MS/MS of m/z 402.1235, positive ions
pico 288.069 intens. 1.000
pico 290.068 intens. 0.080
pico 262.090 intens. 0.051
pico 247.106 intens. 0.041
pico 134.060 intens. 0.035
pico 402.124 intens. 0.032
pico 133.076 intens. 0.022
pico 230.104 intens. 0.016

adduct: [M+H]+
neutral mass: 401.1158
formula: C18H19N5O4S
fragments: 288.069 C15H14NO3S+; 262.090 C14H16NO2S+; 134.060 C8H8NO+
smiles: c1(C)ccc(S(=O)(=O)N(C)c2ccc(C(=O)NCc3n[nH]c(=O)[nH]3)cc2)cc1
instrument: Bruker timsTOF Pro 2
collision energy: 20 eV
ccs: 188.6
